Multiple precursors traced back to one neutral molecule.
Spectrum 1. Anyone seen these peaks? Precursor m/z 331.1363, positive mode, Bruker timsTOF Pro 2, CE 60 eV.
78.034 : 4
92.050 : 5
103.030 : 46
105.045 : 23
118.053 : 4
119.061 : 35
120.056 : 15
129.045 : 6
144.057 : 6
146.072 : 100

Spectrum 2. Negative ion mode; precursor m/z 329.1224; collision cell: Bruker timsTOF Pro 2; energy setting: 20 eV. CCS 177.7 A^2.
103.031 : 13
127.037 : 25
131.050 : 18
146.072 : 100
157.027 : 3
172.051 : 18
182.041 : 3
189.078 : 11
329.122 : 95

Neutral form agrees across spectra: 330.1290 from 331.1363 as [M+H]+, 330.1297 from 329.1224 as [M-H]-.
formula: C17H16F2N4O
fragments: from the [M-H]- precursor, 189.078 C9H9N4O-, 172.051 C9H6N3O-, 146.072 C8H8N3-, 127.037 C7H5F2-, 103.031 C6H3N2-
smiles: CN(CC(=O)NCCc1cc(F)cc(F)c1)c1ccc(C#N)cn1
